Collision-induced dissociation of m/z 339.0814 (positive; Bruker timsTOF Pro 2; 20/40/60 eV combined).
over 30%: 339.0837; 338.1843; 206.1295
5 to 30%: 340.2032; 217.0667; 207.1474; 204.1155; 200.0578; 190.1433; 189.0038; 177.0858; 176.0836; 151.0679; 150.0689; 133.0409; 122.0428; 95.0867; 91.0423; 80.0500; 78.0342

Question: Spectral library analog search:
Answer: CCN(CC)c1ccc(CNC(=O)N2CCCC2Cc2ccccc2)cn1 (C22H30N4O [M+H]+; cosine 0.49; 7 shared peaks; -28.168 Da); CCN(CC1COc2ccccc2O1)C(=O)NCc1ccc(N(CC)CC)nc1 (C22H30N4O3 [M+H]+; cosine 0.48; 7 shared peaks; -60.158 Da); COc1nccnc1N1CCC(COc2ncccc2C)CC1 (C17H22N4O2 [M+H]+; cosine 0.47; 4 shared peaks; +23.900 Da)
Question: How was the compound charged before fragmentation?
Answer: [M+H]+
Question: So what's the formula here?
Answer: C15H15FN2O4S
Question: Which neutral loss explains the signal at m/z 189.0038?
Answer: C8H10N2O
Question: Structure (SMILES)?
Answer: CNC(=O)c1cccc(NS(=O)(=O)c2ccc(OC)cc2F)c1
